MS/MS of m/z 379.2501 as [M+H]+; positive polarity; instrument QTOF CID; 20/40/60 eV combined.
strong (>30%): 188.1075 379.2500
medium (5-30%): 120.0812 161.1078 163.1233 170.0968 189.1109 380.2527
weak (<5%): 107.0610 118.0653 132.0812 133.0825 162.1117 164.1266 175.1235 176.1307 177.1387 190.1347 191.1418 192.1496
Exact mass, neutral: 378.2420. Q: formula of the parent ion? C23H31N4O+. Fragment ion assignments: 188.1075 C12H14NO+; 177.1387 C11H17N2+; 170.0968 C12H12N+; 163.1233 C10H15N2+; 161.1078 C10H13N2+; 132.0812 C9H10N+; 120.0812 C8H10N+; 107.0610 C6H7N2+. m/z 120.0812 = C8H10N+. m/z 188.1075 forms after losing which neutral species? C11H17N3. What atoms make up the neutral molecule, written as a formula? C23H30N4O. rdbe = 11. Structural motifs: lactam; secondary amine; aniline nitrogen; benzene ring; pyridine; piperidine. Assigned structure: CC(NCc1ccnc(N2CCCCC2)c1)c1ccc(N2CCCC2=O)cc1.
